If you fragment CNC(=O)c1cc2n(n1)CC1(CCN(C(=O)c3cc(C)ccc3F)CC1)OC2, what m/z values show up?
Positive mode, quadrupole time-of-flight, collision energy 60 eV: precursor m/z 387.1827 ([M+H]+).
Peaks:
strong (>30%): 137.0403
medium (5-30%): 83.0303 109.0457
weak (<5%): 79.0191 356.1413
